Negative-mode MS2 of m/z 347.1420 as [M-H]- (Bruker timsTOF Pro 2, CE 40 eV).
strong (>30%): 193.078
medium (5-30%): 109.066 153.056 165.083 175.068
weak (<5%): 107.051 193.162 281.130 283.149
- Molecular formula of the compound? C18H21FN2O4
- Predicted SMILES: O=C(CC1(C(=O)O)CCCC1)Nc1cc(N2CCCC2=O)ccc1F
- Best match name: 1-({[2-fluoro-5-(2-oxopyrrolidin-1-yl)phenyl]carbamoyl}methyl)cyclopentane-1-carboxylic acid
